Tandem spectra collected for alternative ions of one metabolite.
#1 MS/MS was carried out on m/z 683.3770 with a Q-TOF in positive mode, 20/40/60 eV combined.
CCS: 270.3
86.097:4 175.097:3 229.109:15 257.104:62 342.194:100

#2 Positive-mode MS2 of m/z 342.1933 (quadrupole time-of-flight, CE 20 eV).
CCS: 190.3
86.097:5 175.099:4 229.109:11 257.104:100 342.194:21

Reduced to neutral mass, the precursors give 341.1849 from 683.3770 as [2M+H]+; 341.1860 from 342.1933 as [M+H]+.
Based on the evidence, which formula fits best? C18H23N5O2. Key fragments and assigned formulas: from the [M+H]+ precursor, 257.104 C13H13N4O2+; 229.109 C12H13N4O+; 175.099 C9H11N4+; 86.097 C5H12N+. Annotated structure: Cc1ccc(-c2nnc(NC(=O)C3CC(=O)N(CC(C)C)C3)[nH]2)cc1.
